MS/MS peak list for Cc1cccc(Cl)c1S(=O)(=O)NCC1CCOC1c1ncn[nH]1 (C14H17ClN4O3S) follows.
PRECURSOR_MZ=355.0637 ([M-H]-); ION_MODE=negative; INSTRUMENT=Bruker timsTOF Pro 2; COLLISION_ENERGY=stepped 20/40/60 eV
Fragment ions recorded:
STRONG [30-100%]: 203.989, 355.064 | MEDIUM [5-30%]: 77.966, 108.057, 168.012, 138.068, 120.046 | WEAK [0-5%]: 140.027
CCS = 174.0
